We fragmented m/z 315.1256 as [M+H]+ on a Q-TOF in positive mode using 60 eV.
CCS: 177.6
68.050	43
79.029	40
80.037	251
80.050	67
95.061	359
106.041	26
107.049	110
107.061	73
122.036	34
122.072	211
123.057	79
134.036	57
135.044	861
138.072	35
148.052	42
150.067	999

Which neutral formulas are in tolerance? C16H15FN4O2 (+1.3 ppm), C13H19ClF4N2 (+3.3 ppm), C16H18N4OS (-5.8 ppm), C13H19FN4O2S (-9.4 ppm), C12H11FN10 (+9.9 ppm); 47 CHNOPSFCl formulas within 10 ppm
Best-fit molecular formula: C16H15FN4O2
Output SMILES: CCc1ncc(NC(=O)C(=O)N2CCc3cccc(F)c32)cn1
